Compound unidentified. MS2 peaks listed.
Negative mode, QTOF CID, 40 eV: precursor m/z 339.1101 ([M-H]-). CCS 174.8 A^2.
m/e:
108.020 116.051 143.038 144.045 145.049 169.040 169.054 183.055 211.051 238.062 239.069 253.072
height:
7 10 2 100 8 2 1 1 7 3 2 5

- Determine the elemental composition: C17H16N4O4
- Propose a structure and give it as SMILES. CC(C)(C(=O)O)n1cc(NC(=O)c2cc(O)nc3ccccc23)cn1
